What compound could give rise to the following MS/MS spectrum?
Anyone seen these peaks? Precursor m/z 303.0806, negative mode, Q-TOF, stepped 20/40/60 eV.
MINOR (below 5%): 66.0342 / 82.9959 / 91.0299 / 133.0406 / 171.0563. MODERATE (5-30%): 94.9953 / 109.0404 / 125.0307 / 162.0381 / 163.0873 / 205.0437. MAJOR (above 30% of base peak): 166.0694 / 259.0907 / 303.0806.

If [M-H]- is correct, the neutral compound is 303.0806 + 1.0073 = 304.0879 Da.
Even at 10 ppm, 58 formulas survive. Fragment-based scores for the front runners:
C15H16N2O3S -0.9 ppm, 97%
C7H18ClFN6O2S -1.9 ppm, 91%
C9H17N6O2PS +2.4 ppm, 59%
C8H13FN8O2S +4.1 ppm, 59%
Best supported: C15H16N2O3S, mass error -0.9 ppm, RDBE 9.
Taking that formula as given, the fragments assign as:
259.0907 C14H15N2OS-, loss of carbon dioxide (CO2)
205.0437 C10H9N2OS-, loss of C5H6O2
162.0381 C9H8NS-, loss of C6H7NO3
109.0404 C5H5N2O-, loss of C10H10O2S
94.9953 C5H3S-, loss of C10H12N2O3
It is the C15H16N2O3S compound drawn as O=C(O)C1CCN(C(=O)c2cccn2Cc2cccs2)C1.
Spatial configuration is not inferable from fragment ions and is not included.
